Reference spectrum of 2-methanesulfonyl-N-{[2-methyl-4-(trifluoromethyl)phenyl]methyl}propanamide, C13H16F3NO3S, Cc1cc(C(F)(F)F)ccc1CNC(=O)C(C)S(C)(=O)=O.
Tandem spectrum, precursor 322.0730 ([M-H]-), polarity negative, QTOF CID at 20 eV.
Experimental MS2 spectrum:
#Mass | height
78.986 | 16
91.993 | 3
107.017 | 100
186.054 | 13
214.048 | 36
322.073 | 28
